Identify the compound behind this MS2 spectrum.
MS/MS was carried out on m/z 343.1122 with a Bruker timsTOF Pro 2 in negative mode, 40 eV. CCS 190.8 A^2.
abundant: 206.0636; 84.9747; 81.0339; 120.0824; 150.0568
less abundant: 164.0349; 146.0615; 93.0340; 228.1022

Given [M-H]-, one obtains M = 343.1122 + 1.0073 = 344.1195 Da.
Formula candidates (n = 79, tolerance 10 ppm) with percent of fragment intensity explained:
C18H20N2O3S 0.0 ppm, 100%
C11H20N8OS2 -2.0 ppm, 100%
C13H21ClN6OS +2.5 ppm, 100%
C12H21N6O2PS +3.0 ppm, 100%
C18H20N2O3S or C11H20N8OS2? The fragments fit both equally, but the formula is C18H20N2O3S (0.0 ppm, RDBE 10).
Consistent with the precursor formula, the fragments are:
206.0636 C11H12NOS-, loss of C7H7NO2
150.0568 C8H8NO2-, loss of C10H11NOS
120.0824 C8H10N-, loss of C10H9NO3S
84.9747 C3HOS-, loss of C15H18N2O2
81.0339 C5H5O-, loss of C13H14N2O2S
Assign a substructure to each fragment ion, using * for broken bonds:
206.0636 *SCC(*)C(=O)Nc1cccc(C)c1C
120.0824 *Nc1cccc(C)c1C
81.0339 *c1occc1C
ID: Cc1ccoc1C(=O)N1CSCC1C(=O)Nc1cccc(C)c1C  FORMULA: C18H20N2O3S
